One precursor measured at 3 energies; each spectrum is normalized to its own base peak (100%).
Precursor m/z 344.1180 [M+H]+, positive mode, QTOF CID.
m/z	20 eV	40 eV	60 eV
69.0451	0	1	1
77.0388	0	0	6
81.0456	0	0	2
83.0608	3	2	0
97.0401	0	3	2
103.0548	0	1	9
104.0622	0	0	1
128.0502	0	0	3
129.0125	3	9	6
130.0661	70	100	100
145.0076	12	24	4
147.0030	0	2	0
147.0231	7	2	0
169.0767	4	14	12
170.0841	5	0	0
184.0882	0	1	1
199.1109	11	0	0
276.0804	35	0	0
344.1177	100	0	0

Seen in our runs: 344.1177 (C16H18N5O2S+) tops the low-energy scan, 130.0661 (C9H8N+) tops the high-energy scan.
1. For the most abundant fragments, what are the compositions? 276.0804 C13H14N3O2S+; 169.0767 C11H9N2+; 145.0076 C4H5N2O2S+; 130.0661 C9H8N+
2. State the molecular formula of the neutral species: C16H17N5O2S
3. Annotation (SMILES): Cn1cc(S(=O)(=O)N2CC(n3ccnc3)Cc3ccccc32)cn1
